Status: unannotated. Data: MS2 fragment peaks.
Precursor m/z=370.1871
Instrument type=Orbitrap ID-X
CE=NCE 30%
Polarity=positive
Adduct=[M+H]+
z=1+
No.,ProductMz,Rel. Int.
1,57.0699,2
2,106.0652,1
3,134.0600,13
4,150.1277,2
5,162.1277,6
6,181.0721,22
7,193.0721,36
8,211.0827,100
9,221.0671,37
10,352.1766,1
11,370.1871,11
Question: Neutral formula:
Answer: C19H23N5O3
Question: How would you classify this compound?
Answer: Imidazopyrimidines / Purines and purine derivatives
Question: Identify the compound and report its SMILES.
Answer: CCC(C)c1ccc(NC(=O)Cn2cnc3c2c(=O)n(C)c(=O)n3C)cc1
